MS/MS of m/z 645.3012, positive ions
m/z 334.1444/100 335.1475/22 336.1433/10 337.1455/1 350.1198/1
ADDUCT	[2M+Na]+
NEUTRAL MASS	311.1555
FORMULA	C16H25NO3S
PRECURSOR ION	C32H50N2NaO6S2+
FRAGMENTS	334.1444 C16H25NNaO3S+
INSTRUMENT	Bruker timsTOF Pro 2
COLLISION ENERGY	stepped 20/40/60 eV
CCS	268.5
